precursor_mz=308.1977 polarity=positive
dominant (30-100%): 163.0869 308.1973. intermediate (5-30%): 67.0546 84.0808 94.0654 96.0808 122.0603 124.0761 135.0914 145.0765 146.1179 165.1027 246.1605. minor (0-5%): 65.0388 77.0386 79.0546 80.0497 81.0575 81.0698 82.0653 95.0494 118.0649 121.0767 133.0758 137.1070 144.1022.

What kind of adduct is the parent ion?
[M+H]+
Proposed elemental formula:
C16H25N3O3
Key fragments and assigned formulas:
246.1605 C14H20N3O+, 165.1027 C9H13N2O+, 163.0869 C9H11N2O+, 94.0654 C6H8N+, 84.0808 C5H10N+
Single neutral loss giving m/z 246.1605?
C2H6O2
What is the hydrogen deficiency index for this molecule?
6
What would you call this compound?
2-({1-[2-methyl-4-(propan-2-yl)pyrimidine-5-carbonyl]piperidin-3-yl}oxy)ethan-1-ol
In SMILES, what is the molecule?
Cc1ncc(C(=O)N2CCCC(OCCO)C2)c(C(C)C)n1
Instrument:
Bruker timsTOF Pro 2
Energy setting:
20/40/60 eV combined
Collision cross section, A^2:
173.8
